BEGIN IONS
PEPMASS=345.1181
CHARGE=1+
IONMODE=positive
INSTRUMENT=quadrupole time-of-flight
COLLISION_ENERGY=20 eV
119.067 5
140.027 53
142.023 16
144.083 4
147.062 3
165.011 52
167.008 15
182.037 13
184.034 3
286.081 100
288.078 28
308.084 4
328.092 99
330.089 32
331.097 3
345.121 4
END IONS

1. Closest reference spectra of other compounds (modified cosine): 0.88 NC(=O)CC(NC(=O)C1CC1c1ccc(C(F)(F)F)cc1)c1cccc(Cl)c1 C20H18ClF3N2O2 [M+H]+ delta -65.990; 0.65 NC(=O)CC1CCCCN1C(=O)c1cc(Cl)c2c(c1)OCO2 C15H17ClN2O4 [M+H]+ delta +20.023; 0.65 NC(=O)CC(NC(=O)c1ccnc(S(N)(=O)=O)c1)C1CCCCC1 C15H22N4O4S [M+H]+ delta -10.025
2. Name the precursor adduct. [M+H]+
3. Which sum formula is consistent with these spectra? C16H19ClF2N2O2
4. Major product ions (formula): 328.092 C16H17ClF2NO2+, 286.081 C14H15ClF2NO+, 140.027 C7H7ClN+
5. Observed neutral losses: H3N (ammonia) to 328.092
6. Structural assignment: NC(=O)CC(NC(=O)C1CCC(F)(F)CC1)c1cccc(Cl)c1
